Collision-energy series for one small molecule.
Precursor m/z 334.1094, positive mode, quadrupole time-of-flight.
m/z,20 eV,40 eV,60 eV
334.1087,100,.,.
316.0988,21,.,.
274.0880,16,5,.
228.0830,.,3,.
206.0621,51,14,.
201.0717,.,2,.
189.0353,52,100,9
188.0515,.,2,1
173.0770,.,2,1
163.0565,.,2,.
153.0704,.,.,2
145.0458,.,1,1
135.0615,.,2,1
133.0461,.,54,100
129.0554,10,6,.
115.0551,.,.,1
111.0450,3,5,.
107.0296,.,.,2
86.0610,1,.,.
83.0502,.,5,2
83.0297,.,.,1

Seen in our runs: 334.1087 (C17H17FNO5+) tops the low-energy scan, 133.0461 (C9H6F+) tops the high-energy scan.
1. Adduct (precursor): [M+H]+
2. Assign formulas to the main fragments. 316.0988 C17H15FNO4+; 274.0880 C15H13FNO3+; 206.0621 C11H9FNO2+; 189.0353 C11H6FO2+; 133.0461 C9H6F+; 129.0554 C6H9O3+
3. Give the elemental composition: C17H16FNO5
4. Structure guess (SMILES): O=C(O)CC1(NC(=O)c2ccc(-c3ccc(F)cc3)o2)CCOC1
